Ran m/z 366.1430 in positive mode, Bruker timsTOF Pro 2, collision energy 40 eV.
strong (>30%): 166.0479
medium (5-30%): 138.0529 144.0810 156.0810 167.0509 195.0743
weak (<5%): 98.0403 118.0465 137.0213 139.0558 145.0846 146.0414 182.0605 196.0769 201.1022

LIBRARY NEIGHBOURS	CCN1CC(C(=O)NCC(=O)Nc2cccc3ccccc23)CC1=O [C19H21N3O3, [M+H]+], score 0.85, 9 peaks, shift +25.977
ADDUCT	[M+H]+
CANDIDATE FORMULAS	C18H18F3N3O2 (+1.7 ppm), C14H20N7O3P (-2.2 ppm), C8H16F5N9O2 (+2.8 ppm), C15H22ClF6N (+3.4 ppm), C14H14F3N9 (+9.0 ppm); 88 CHNOPSFCl formulas within 10 ppm
FORMULA	C18H18F3N3O2
PRECURSOR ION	C18H19F3N3O2+
GROUPS	amide, secondary amine, benzene ring, pyrrolidine, trifluoromethyl
NAME	rac-N-(naphthalen-1-yl)-2-{[(3R,4R)-4-(trifluoromethyl)pyrrolidin-3-yl]formamido}acetamide
SMILES	O=C(CNC(=O)C1CNCC1C(F)(F)F)Nc1cccc2ccccc12
